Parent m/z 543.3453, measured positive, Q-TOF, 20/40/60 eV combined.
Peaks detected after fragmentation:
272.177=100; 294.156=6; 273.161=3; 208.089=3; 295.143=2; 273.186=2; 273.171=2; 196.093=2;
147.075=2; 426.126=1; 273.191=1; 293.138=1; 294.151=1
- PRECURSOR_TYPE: [2M+H]+
- Formula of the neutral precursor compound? C16H21N3O
- Fragment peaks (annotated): 272.177 C16H22N3O+
- Key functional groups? amide, benzene ring, imidazole
- SMILES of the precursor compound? C1CCC(CCC(=O)Nc2ccc3[nH]c(C)nc3c2)C1
